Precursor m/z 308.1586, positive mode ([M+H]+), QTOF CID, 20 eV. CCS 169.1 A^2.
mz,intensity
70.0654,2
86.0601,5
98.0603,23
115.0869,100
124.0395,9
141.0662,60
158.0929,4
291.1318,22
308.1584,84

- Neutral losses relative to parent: H3N (ammonia) to 291.1318
- Predicted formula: C13H20F3N3O2
- Enter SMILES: NC(=O)C1CCN(C(=O)NC2CCC(C(F)(F)F)CC2)C1
